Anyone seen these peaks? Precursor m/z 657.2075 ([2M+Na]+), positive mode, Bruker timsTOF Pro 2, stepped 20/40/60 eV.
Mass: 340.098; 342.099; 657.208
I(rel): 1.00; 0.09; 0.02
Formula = C17H19NO3S
